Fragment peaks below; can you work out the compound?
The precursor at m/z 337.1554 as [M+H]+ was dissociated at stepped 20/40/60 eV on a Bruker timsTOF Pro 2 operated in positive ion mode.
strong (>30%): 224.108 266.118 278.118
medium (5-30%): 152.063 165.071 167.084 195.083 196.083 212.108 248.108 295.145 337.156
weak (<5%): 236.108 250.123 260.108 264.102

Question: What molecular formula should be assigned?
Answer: C20H20N2O3
Question: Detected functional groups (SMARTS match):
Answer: amide; benzene ring
Question: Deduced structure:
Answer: c1ccc(NC(=O)C2CN(C(C)=O)C2)cc1-c1ccc2c(c1)CCO2
